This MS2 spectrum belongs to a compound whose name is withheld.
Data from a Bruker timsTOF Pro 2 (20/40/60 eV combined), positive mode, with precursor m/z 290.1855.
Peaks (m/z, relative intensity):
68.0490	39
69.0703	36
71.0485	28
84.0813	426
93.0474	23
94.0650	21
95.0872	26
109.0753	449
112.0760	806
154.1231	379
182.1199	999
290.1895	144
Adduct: [M+H]+
Neutral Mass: 289.1790
Formula: C16H23N3O2
Rdbe: 7
Smiles: O=C(C(C)C)N1CCCC(C(=O)N(C)c2ccccn2)C1
